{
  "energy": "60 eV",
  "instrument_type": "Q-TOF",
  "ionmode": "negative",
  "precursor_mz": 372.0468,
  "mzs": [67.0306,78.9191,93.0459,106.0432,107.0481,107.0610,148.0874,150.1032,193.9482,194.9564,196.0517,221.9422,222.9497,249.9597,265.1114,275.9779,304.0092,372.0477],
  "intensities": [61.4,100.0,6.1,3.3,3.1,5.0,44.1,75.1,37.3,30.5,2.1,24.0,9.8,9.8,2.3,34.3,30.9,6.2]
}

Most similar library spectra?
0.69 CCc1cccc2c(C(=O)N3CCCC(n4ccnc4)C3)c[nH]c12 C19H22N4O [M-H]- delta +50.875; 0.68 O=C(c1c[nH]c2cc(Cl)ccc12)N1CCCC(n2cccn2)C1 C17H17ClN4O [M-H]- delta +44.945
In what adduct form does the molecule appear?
[M-H]-
Proposed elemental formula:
C16H16BrN5O
What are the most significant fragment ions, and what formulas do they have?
304.0092 C13H11BrN3O-, 275.9779 C11H7BrN3O-, 194.9564 C7H4BrN2-, 193.9482 C7H3BrN2-, 150.1032 C8H12N3-, 148.0874 C8H10N3-, 78.9191 Br-, 67.0306 C3H3N2-
Annotation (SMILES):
O=C(c1c[nH]c2ncc(Br)cc12)N1CCCC(n2ccnc2)C1
Name:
1-{5-bromo-1H-pyrrolo[2,3-b]pyridine-3-carbonyl}-3-(1H-imidazol-1-yl)piperidine
